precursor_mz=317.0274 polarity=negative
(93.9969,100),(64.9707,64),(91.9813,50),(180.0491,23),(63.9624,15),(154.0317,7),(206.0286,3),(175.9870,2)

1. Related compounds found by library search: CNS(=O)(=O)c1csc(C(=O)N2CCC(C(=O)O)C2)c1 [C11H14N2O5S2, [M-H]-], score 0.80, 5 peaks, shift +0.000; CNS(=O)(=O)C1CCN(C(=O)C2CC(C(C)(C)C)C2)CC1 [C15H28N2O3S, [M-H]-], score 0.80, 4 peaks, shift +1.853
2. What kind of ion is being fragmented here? [M-H]-
3. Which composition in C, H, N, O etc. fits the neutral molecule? C11H14N2O5S2
4. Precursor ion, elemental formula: C11H13N2O5S2-
5. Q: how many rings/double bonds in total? 6
6. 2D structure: CNS(=O)(=O)c1csc(C(=O)N2CCCC2C(=O)O)c1
7. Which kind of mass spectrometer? Bruker timsTOF Pro 2
8. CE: 40 eV
9. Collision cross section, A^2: 161.3
